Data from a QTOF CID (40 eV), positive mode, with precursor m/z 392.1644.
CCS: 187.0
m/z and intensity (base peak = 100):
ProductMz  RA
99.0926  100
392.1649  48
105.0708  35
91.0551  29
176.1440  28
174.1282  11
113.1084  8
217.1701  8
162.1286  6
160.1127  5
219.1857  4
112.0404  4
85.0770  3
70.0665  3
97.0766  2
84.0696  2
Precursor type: [M+H]+. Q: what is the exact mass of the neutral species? 391.1566. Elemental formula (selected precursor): C19H26N3O4S+. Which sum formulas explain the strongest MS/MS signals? 105.0708 C8H9+; 99.0926 C5H11N2+; 91.0551 C7H7+. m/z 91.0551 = C7H7+. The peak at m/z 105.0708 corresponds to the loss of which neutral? C11H17N3O4S. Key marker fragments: 91.0551 = benzyl/tropylium. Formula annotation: C19H25N3O4S. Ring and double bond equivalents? 9. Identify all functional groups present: amide; tertiary amine; sulfonamide; benzene ring; piperazine; furan. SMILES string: CC(CCN1CCN(S(=O)(=O)c2ccc(C(N)=O)o2)CC1)c1ccccc1.
